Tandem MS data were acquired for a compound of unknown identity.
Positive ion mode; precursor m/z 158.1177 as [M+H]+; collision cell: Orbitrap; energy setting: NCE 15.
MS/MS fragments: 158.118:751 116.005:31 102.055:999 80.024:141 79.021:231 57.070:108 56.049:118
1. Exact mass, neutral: 157.1103
2. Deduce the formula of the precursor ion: C8H16NO2+
3. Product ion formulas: 102.055 C4H8NO2+; 57.070 C4H9+; 56.049 C3H6N+
4. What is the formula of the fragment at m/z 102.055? C4H8NO2+
5. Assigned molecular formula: C8H15NO2
6. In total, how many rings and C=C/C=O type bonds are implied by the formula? 2
7. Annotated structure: CC(C)(C)N1CCC1C(=O)O
